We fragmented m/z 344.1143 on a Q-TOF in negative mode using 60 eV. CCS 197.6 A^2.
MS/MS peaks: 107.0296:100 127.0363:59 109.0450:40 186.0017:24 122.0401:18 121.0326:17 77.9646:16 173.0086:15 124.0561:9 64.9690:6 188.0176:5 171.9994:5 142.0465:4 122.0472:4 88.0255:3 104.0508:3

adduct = [M-H]-
formula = C16H21F2NO3S
smiles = Cc1cc(S(=O)(=O)NCC2CCOC3(CCC3)C2)c(F)cc1F
